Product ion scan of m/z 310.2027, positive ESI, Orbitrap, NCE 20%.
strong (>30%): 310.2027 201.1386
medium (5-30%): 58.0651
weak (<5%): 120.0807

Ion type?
[M+H]+
Which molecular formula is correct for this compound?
C18H23N5
Can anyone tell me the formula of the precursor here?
C18H24N5+
Can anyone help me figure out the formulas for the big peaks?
201.1386 C13H17N2+; 58.0651 C3H8N+
Assigned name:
2-phenyl-5-({5H,6H,7H-pyrrolo[2,1-c][1,2,4]triazol-3-yl}methyl)-octahydropyrrolo[3,4-c]pyrrole
Enter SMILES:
c1ccc(N2CC3CN(Cc4nnc5n4CCC5)CC3C2)cc1
